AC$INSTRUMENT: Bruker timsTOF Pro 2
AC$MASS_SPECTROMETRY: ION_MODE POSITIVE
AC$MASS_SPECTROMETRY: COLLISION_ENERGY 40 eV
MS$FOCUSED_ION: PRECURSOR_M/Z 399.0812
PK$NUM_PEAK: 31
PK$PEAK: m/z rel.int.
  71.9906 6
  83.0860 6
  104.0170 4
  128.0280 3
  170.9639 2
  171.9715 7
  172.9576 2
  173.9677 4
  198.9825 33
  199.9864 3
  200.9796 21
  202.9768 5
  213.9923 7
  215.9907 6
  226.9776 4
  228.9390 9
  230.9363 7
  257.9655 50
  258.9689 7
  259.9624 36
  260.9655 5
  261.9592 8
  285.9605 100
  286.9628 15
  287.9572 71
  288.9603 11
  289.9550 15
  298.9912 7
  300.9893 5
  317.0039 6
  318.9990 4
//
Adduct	[M+H]+
Formula	C17H20Cl2N4OS
Rdbe	9
Smiles	CNC(=O)CSc1nnc(-c2ccc(Cl)cc2Cl)n1C1CCCCC1
